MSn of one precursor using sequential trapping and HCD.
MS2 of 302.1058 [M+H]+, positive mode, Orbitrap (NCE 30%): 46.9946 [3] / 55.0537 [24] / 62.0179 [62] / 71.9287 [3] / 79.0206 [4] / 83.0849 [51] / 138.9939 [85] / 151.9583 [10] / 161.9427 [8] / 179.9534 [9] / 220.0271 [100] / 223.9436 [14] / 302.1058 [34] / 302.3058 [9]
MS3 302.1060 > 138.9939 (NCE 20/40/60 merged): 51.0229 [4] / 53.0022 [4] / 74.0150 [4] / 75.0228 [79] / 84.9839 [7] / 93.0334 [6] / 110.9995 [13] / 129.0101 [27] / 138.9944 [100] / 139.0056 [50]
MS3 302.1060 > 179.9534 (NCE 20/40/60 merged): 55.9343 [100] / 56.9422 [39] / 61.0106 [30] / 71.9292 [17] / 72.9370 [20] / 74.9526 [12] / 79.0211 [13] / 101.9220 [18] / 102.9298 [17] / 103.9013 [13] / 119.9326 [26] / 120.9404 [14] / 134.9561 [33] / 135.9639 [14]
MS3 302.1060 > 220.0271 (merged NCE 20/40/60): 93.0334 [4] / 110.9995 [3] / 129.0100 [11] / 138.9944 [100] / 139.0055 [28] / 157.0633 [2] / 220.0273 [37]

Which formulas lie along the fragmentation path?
C16H17ClN3O+ -(C6H10)-> C10H7ClN3O+
Formula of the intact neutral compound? C16H16ClN3O. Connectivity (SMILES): N#Cc1nc(-c2ccccc2Cl)oc1NC1CCCCC1.
